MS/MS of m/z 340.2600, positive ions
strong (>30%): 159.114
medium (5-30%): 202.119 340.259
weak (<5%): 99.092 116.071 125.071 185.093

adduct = [M+H]+
neutral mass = 339.2522
candidate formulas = C18H33N3O3 (+1.6 ppm), C16H35F2N3S (+2.2 ppm), C18H36ClF2N (+6.7 ppm); 13 CHNOPSFCl formulas within 10 ppm
formula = C18H33N3O3
fragments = 202.119 C8H16N3O3+; 185.093 C8H13N2O3+; 159.114 C7H15N2O2+
rdbe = 4
smiles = CCC1(CC)CCC(NC(=O)N2CCN(C(=O)COC)CC2)CC1
name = N-(4,4-diethylcyclohexyl)-4-(2-methoxyacetyl)piperazine-1-carboxamide
instrument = Bruker timsTOF Pro 2
collision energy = 20 eV
ccs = 187.8
